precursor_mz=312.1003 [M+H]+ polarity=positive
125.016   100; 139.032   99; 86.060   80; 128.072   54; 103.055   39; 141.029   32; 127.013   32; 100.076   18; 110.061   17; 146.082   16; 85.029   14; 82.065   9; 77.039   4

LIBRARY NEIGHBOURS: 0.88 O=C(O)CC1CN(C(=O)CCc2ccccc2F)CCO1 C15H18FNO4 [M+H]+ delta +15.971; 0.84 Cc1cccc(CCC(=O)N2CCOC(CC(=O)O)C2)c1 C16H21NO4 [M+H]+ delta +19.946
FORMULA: C15H18ClNO4
DIAGNOSTIC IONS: 125.016 = chlorobenzyl, 100.076 = methylene-morpholinium, 77.039 = phenyl
SMILES: O=C(O)CC1CN(C(=O)CCc2ccc(Cl)cc2)CCO1
NAME: 2-{4-[3-(4-chlorophenyl)propanoyl]morpholin-2-yl}acetic acid
INSTRUMENT: Bruker timsTOF Pro 2
COLLISION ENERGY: 40 eV
CCS: 170.3
